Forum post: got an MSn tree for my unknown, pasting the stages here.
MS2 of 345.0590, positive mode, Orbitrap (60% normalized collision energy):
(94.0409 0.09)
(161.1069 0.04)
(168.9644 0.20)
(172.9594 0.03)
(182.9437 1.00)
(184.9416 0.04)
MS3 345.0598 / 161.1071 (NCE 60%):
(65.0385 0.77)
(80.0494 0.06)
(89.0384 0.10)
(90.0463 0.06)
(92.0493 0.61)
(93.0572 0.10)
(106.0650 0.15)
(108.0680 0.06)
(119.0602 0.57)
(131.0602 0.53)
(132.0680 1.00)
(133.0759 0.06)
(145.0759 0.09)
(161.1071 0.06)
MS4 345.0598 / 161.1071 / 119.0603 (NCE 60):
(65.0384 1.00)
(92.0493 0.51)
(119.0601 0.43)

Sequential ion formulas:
C17H18BrN2O+, minus C7H5BrO gives C10H13N2+, minus C3H6 gives C7H7N2+
Question: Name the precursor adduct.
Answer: [M+H]+
Question: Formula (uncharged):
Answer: C17H17BrN2O
Question: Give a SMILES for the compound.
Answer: O=C(Nc1ccccc1N1CCCC1)c1ccccc1Br
Question: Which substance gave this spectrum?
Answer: 2-bromo-N-(2-pyrrolidin-1-ylphenyl)benzamide
